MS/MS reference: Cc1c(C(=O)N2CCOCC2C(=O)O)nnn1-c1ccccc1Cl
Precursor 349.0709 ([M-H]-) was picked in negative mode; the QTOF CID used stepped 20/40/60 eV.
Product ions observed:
**S over 30%** 192.0329 [C9H7ClN3-]; 305.0819 [C14H14ClN4O2-]; 349.0717 [C15H14ClN4O4-]
**M 5 to 30%** 164.0277; 168.0663; 170.0459; 236.0216
**W up to 5%** 277.0663
